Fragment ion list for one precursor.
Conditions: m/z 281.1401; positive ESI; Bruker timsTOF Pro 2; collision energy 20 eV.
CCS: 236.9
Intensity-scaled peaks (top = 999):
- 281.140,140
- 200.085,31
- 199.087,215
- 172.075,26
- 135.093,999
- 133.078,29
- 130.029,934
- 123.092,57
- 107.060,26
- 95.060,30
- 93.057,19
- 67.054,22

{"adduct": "[M+H]+", "neutral_mass": "280.1324", "precursor_ion": "C16H17N4O+", "fragments": "199.087 C12H11N2O+; 135.093 C8H11N2+; 130.029 C8H4NO+", "formula": "C16H16N4O", "rdbe": "11", "groups": "amide, nitrile, benzene ring, pyrrolidine, pyrazole", "smiles": "Cn1cc(C2CCCN2C(=O)c2cccc(C#N)c2)cn1", "name": "3-[2-(1-methyl-1H-pyrazol-4-yl)pyrrolidine-1-carbonyl]benzonitrile"}
